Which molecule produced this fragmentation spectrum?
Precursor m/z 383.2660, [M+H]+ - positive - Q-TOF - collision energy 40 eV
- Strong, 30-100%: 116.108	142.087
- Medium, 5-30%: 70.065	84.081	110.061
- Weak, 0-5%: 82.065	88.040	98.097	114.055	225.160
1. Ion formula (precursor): C19H35N4O4+
2. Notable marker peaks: 84.081 = tetrahydropyridinium (piperidine type)
3. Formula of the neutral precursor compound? C19H34N4O4
4. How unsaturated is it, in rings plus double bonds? 5
5. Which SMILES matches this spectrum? COC1CCN(C(=O)NCC2(NC(=O)N3CCC(OC)CC3)CCC2)CC1
